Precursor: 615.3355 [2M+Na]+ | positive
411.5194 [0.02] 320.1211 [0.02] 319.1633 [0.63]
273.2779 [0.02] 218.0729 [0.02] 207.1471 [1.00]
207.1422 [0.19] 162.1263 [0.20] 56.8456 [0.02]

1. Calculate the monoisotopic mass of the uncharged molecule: 296.1736
2. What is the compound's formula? C15H24N2O4
3. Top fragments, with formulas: 319.1633 C15H24N2NaO4+; 207.1471 C10H20N2NaO+; 162.1263 C9H17NNa+
4. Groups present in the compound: carboxylic acid, amide
5. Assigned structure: NC(=O)CN(CCC1CCCCC1)C(=O)C1CC1C(=O)O
6. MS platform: Bruker timsTOF Pro 2
7. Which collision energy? 60 eV
8. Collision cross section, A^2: 252.8
